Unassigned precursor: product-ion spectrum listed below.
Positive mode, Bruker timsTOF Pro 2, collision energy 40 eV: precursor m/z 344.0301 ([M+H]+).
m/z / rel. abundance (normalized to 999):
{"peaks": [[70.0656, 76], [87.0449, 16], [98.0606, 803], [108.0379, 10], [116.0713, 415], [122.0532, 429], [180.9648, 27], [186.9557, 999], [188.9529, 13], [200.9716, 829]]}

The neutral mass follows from [M+H]+ as 344.0301 - 1.0073 = 343.0228 Da.
Elemental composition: C14H15BrFNO3, +2.6 ppm, RDBE 7.
Which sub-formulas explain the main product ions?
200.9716 C8H7BrF+, loss of C6H9NO3
186.9557 C7H5BrF+, loss of C7H11NO3
122.0532 C8H7F+, loss of C6H9BrNO3
116.0713 C5H10NO2+, loss of C9H6BrFO
98.0606 C5H8NO+, loss of C9H8BrFO2
70.0656 C4H8N+, loss of C10H8BrFO3; pyrrolinium (proline/pyrrolidine immonium)
Matched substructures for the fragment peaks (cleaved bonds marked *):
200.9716 *CCc1ccc(Br)cc1F
186.9557 *Cc1ccc(Br)cc1F
122.0532 *CCc1ccc(*)cc1F
116.0713 *N1CCC(C(=O)O)C1
ID: O=C(O)C1CCN(C(=O)CCc2ccc(Br)cc2F)C1  FORMULA: C14H15BrFNO3
